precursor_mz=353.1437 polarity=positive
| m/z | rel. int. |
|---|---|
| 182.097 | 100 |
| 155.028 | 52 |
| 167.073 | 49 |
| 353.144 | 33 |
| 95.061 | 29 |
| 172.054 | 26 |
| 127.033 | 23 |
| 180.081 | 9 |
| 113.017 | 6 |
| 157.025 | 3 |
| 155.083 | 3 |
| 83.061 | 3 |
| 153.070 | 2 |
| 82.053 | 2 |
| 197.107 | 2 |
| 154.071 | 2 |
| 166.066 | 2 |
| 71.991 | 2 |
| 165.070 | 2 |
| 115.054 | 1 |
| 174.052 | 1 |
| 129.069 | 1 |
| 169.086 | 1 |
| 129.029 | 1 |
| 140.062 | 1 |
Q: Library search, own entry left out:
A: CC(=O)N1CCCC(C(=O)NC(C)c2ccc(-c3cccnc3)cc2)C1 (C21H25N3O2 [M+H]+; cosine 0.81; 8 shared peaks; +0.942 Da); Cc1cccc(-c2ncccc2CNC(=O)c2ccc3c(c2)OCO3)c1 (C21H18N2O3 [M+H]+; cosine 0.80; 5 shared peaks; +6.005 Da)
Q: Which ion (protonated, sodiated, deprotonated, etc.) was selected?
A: [M+H]+
Q: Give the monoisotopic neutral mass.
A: 352.1358
Q: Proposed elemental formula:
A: C19H20N4OS
Q: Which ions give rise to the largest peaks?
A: 182.097 C13H12N+, 172.054 C6H10N3OS+, 167.073 C12H9N+, 155.028 C6H7N2OS+, 127.033 C5H7N2S+
Q: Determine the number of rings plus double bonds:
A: 12
Q: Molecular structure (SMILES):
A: c1(-c2ccc(C(C)NC(=O)CSc3nccn3C)cc2)ccncc1
Q: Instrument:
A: Bruker timsTOF Pro 2
Q: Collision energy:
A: stepped 20/40/60 eV
Q: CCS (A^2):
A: 195.9
